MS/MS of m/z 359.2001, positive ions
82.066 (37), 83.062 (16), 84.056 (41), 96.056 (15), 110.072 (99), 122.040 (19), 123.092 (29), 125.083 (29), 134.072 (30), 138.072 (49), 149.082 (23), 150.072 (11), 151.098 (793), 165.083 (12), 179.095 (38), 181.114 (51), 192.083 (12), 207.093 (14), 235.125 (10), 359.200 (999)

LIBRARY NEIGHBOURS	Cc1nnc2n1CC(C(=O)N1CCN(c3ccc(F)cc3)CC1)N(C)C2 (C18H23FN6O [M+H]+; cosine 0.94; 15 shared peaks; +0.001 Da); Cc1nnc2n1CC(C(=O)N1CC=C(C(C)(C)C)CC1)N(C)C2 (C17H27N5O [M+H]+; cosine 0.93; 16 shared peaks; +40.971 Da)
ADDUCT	[M+H]+
NEUTRAL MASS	358.1917
FORMULA	C18H23FN6O
PRECURSOR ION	C18H24FN6O+
FRAGMENTS	181.114 C10H14FN2+; 138.072 C8H9FN+; 84.056 C3H6N3+
SMILES	Cc1nnc2n1CC(C(=O)N1CCN(c3ccccc3F)CC1)N(C)C2
INSTRUMENT	Bruker timsTOF Pro 2
COLLISION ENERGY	stepped 20/40/60 eV
CCS	189.0
